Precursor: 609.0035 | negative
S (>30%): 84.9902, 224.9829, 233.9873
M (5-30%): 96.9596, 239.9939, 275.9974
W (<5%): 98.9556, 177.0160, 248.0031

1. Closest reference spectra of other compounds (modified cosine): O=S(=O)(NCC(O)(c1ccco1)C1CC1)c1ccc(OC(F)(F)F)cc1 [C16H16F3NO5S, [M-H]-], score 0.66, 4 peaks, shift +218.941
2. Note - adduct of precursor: [M+Cl]-
3. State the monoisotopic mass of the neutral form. 574.0344
4. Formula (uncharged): C24H19Cl2F3N2O5S
5. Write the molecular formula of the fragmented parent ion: C24H19Cl3F3N2O5S-
6. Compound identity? Anticancer agent 7
7. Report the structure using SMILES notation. O=S(=O)(NC1COCC(n2c3ccc(Cl)cc3c3cc(Cl)ccc32)C1O)c1ccc(OC(F)(F)F)cc1
8. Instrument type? Orbitrap ID-X
9. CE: 60% (normalized)
